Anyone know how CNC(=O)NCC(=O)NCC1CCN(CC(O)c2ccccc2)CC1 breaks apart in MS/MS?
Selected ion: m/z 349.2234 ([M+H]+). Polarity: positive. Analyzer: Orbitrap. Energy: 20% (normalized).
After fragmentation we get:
strong (>30%): 274.192 331.213 349.223
medium (5-30%): 292.202 300.171 318.181
weak (<5%): 200.144 217.170
